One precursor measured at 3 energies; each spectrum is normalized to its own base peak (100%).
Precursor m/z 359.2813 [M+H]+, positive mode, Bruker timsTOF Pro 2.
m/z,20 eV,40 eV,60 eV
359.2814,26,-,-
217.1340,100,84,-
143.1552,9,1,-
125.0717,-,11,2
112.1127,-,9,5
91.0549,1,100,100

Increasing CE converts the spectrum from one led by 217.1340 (C13H17N2O+) to one led by 91.0549 (C7H7+).
{"fragments": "217.1340 C13H17N2O+; 125.0717 C6H9N2O+; 91.0549 C7H7+", "formula": "C21H34N4O", "smiles": "CC1CC(N(C)C(=O)NCC2CCCN2Cc2ccccc2)CCN1C"}
